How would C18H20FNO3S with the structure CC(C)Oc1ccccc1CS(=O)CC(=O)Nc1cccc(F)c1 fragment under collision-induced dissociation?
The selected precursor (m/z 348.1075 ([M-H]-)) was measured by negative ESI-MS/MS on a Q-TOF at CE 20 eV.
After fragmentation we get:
```
110.042,1000 C6H5FN-
152.051,94
152.054,22 C8H10NS-
199.011,75 C8H6FNO2S-
```
